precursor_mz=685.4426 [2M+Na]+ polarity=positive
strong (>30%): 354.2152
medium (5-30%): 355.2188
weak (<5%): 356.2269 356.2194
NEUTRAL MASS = 331.2260
FORMULA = C19H29N3O2
PRECURSOR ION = C38H58N6NaO4+
INSTRUMENT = Bruker timsTOF Pro 2
COLLISION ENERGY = 40 eV
CCS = 252.9
